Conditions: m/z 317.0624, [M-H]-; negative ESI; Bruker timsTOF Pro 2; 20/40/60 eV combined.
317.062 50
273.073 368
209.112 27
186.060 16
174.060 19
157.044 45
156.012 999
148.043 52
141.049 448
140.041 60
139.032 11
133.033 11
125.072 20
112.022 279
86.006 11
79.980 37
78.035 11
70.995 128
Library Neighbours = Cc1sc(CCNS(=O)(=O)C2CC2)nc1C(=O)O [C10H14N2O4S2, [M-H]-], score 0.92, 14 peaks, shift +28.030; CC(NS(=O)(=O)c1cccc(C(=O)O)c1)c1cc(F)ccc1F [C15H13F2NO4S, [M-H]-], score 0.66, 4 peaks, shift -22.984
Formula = C12H18N2O4S2
Fragments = 273.073 C11H17N2O2S2-, 156.012 C6H6NO2S-, 141.049 C6H9N2S-
Smiles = Cc1sc(CCNS(=O)(=O)CCC2CC2)nc1C(=O)O
